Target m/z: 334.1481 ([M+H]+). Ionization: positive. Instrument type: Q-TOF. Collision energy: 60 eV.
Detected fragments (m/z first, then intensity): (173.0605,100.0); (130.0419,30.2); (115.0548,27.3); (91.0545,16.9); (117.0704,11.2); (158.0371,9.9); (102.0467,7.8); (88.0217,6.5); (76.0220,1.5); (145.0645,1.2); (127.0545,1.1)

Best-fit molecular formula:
C18H23NO3S
Compound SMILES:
CCc1ccc2occ(C(=O)N3CCS(=O)C(C)(C)CC3)c2c1
